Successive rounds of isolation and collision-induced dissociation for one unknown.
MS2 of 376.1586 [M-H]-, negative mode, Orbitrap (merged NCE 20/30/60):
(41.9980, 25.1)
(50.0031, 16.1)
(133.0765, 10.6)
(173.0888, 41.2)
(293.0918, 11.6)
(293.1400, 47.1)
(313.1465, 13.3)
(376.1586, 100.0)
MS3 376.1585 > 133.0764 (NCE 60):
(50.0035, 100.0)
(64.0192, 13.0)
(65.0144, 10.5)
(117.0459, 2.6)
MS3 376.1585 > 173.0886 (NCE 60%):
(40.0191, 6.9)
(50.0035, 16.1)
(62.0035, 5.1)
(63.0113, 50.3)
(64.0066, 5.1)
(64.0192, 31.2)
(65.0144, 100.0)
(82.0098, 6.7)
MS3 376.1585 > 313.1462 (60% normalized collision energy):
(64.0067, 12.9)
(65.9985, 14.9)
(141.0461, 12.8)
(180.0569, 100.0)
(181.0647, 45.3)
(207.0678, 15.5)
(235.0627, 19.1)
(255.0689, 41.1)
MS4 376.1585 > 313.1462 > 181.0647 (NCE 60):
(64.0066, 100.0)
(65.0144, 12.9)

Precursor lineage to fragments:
C18H20F2N5O2- -(C10H11F2N3O2)-> C8H9N2-
C18H20F2N5O2- -(C10H9N3O2)-> C8H11F2N2-
C18H20F2N5O2- -(CH2FNO)-> C17H18FN4O-
Q: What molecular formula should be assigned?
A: C18H21F2N5O2
Q: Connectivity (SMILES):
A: CC(C)Cn1ncc(C(=O)Nc2ccc3c(c2)CCN3C(N)=O)c1C(F)F
